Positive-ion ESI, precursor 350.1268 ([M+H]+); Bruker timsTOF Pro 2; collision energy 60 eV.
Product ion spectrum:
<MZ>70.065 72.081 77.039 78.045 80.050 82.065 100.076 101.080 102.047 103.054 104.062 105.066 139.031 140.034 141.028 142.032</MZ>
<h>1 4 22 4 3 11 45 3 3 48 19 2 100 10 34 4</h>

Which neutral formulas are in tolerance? C17H20ClN3O3 (+0.6 ppm), C12H21Cl2N7O (+3.0 ppm), C10H22F2N3O6P (-5.5 ppm), C8H21F2N7O2S2 (+8.3 ppm); 80 CHNOPSFCl formulas within 10 ppm. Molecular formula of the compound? C17H20ClN3O3. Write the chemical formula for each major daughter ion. 139.031 C8H8Cl+; 103.054 C8H7+; 100.076 C5H10NO+. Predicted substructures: amide, benzene ring, morpholine, aryl chloride. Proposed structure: Cc1noc(C2C(C)OCCN2C(=O)Cc2cccc(C)c2Cl)n1.
